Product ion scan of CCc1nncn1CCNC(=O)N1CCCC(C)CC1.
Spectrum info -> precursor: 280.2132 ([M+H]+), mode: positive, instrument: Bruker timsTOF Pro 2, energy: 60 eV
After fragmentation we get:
69.0698/188, 83.0854/33, 84.0807/324, 86.0475/49, 87.0550/604, 95.0854/132, 97.1015/74, 98.0958/212, 99.0554/715, 112.1125/96, 113.0706/50, 140.1076/114, 183.1495/999
